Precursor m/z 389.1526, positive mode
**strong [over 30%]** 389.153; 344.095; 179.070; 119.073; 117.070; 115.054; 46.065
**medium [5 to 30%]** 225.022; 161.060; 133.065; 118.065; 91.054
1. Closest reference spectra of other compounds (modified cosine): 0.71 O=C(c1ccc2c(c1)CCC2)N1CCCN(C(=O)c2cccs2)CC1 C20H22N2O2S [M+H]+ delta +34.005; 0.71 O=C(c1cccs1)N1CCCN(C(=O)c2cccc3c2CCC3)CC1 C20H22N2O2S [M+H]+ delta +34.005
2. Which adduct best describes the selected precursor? [M+H]+
3. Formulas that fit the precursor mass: C20H24N2O4S (-0.9 ppm), C21H25FN2S2 (+2.6 ppm), C16H27ClF2O6 (-2.8 ppm), C11H24N4O11 (+3.0 ppm), C15H27F3N2O2S2 (-3.3 ppm); 63 CHNOPSFCl formulas within 5 ppm
4. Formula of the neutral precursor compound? C20H24N2O4S
5. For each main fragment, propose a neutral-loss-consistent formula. 344.095 C18H18NO4S+, 225.022 C10H9O4S+, 133.065 C9H9O+, 119.073 C8H9N+, 117.070 C9H9+, 115.054 C9H7+, 91.054 C7H7+, 46.065 C2H8N+
6. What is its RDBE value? 10
7. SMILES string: CN(C)C(CNS(=O)(=O)c1cc(C(=O)O)cc2c1CCC2)c1ccccc1
8. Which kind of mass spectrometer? Orbitrap ID-X, MSn scans merged into one pseudo-MS2
9. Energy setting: merged NCE 20/30/40/60
